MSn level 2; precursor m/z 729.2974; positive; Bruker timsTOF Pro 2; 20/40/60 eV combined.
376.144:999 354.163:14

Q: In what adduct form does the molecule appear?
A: [2M+Na]+
Q: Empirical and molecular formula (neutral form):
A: C20H20FN3O2
